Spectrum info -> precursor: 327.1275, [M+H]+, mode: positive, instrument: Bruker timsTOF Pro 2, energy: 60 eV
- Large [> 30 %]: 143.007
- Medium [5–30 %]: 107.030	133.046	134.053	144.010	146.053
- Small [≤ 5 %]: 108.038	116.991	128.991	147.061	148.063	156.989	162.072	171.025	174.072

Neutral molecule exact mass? 326.1197. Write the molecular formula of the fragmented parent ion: C16H21ClFN2O2+. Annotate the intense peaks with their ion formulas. 143.007 C7H5ClF+; 134.053 C9H7F+; 133.046 C9H6F+. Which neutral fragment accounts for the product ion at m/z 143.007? C9H16N2O2. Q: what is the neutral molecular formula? C16H20ClFN2O2. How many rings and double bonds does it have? 7. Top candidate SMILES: C=CCNC(=O)C(C)NC1CCOC1c1ccc(Cl)c(F)c1. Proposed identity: 2-{[2-(4-chloro-3-fluorophenyl)oxolan-3-yl]amino}-N-(prop-2-en-1-yl)propanamide.
